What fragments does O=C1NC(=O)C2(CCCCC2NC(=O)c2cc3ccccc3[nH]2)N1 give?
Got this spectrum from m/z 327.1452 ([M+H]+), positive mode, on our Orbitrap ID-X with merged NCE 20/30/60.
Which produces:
<x>89.038 116.049 118.065 134.060 144.044 167.082 210.088</x>
<I>13.9 15.4 14.2 4.6 100.0 4.0 3.6</I>
<annotation>"C7H5+" "C8H6N+" "C8H8N+" "C8H8NO+" "C9H6NO+" "C8H11N2O2+" "C9H12N3O3+"</annotation>
